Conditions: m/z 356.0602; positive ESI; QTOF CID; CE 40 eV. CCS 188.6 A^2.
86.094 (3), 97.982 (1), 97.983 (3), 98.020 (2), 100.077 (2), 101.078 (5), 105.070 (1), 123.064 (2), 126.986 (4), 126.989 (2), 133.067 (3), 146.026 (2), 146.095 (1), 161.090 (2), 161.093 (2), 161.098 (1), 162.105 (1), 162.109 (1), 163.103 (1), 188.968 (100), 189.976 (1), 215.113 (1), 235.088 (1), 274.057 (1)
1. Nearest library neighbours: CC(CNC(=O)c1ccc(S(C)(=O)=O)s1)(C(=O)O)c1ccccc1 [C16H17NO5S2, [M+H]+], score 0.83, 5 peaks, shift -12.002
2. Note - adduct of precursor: [M+Na]+
3. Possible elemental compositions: C13H19NO5S2 (+1.5 ppm), C8H14F3N5O4S (-2.6 ppm), C15H16N3O2PS (+2.7 ppm); 81 CHNOPSFCl formulas within 10 ppm
4. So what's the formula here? C13H19NO5S2
5. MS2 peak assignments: 188.968 C6H5O3S2+
6. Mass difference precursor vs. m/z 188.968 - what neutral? C7H14NNaO2
7. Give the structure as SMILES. CC(C)CN(CCC(=O)O)C(=O)c1ccc(S(C)(=O)=O)s1
